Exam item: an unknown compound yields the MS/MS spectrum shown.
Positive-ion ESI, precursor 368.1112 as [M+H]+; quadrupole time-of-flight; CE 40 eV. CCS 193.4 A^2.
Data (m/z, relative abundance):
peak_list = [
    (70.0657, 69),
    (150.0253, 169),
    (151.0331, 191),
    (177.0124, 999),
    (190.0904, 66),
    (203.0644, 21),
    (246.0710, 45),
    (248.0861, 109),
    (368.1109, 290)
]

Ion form [M+H]+; neutral M computed as 368.1112 - 1.0073 = 367.1039.
Accurate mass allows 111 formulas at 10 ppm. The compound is C16H21N3O3S2 (+4.1 ppm, 8 rings plus double bonds).
Identify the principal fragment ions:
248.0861 C12H14N3OS+, loss of C4H8O2S
246.0710 C12H12N3OS+, loss of C4H10O2S
190.0904 C8H16NO2S+, loss of C8H6N2OS
177.0124 C8H5N2OS+, loss of C8H17NO2S
151.0331 C7H7N2S+, loss of C9H15NO3S
150.0253 C7H6N2S+, loss of C9H16NO3S
70.0657 C4H8N+, loss of C12H14N2O3S2; pyrrolinium (proline/pyrrolidine immonium)
Pieces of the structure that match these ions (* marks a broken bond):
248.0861 *N1CCCC1C(=O)Nc1ccc2ncsc2c1
246.0710 *N1CCCC1C(=O)Nc1ccc2ncsc2c1
190.0904 *C1CCCN1S(=O)(=O)CCCC
177.0124 *C(=O)Nc1ccc2ncsc2c1
Solution: N-(1,3-benzothiazol-6-yl)-1-(butane-1-sulfonyl)pyrrolidine-2-carboxamide (C16H21N3O3S2), SMILES CCCCS(=O)(=O)N1CCCC1C(=O)Nc1ccc2ncsc2c1.
